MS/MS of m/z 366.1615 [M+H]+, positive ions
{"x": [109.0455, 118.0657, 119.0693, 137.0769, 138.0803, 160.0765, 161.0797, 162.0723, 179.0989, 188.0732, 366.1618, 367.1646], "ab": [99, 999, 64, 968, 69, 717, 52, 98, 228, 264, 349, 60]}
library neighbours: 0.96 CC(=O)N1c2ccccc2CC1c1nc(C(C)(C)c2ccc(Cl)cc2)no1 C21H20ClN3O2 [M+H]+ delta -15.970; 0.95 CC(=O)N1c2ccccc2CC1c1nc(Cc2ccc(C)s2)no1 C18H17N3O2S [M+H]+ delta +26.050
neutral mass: 365.1540
formula: C21H20FN3O2
diagnostic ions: 109.0455 = fluorobenzyl
smiles: CC(=O)N1c2ccccc2CC1c1nc(C(C)(C)c2cccc(F)c2)no1
instrument: Bruker timsTOF Pro 2
collision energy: 20 eV
ccs: 182.9
